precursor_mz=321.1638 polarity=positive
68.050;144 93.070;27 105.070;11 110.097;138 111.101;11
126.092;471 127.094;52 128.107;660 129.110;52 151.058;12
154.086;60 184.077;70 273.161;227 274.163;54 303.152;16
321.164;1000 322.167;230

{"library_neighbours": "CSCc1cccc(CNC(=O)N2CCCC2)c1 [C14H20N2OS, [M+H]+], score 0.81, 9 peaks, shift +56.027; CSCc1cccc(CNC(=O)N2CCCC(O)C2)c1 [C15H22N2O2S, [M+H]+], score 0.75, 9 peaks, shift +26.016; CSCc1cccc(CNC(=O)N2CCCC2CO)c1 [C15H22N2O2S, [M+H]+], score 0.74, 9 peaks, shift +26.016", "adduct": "[M+H]+", "neutral_mass": "320.1558", "formula": "C17H24N2O2S", "fragments": "273.161 C16H21N2O2+, 184.077 C12H10NO+, 154.086 C8H12NO2+, 128.107 C7H14NO+, 126.092 C7H12NO+, 110.097 C7H12N+, 68.050 C4H6N+", "smiles": "CSCc1cccc(CNC(=O)N2C3CCC2CC(O)C3)c1", "instrument": "Bruker timsTOF Pro 2", "collision_energy": "20 eV", "ccs": "177.9"}
